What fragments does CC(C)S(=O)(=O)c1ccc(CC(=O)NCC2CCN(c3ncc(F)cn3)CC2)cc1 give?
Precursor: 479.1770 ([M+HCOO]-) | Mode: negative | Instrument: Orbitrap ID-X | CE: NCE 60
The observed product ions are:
major, > 30 %: [154.0081; 44.9976]
moderate, 5–30 %: [197.0627; 179.0559]
minor, ≤ 5 %: [106.0415 [C5H4N3-]; 63.9618 [O2S-]]
